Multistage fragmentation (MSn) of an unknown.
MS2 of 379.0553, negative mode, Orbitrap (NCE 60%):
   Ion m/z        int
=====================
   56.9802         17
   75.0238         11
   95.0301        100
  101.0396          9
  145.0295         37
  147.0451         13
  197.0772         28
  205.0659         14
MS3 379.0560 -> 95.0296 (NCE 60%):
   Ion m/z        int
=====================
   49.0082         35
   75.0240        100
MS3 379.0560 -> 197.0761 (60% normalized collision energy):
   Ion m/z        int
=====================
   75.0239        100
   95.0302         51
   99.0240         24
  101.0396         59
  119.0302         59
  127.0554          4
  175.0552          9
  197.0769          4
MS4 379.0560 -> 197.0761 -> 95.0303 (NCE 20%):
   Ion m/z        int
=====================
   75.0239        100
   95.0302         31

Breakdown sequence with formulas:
C20H12FN2O3S- -(C14H8N2O3S)-> C6H4F-
C20H12FN2O3S- -(C6H2N2O3S)-> C14H10F- -(C8H6)-> C6H4F-
Which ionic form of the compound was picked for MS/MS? [M-H]-. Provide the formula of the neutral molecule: C20H13FN2O3S. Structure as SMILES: O=C1C(=O)N(c2nccs2)C(c2ccccc2F)C1=C(O)c1ccccc1.
